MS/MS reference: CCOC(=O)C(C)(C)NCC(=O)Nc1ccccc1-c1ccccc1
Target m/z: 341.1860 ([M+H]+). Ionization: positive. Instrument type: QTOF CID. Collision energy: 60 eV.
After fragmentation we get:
m/z;INTENSITY
170.0969;100
70.0669;64
153.0705;45
152.0630;28
116.1079;17
169.0890;11
87.0454;8
165.0706;7
168.0813;7
182.0977;6
143.0862;6
151.0544;4
Ion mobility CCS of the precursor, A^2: 181.2
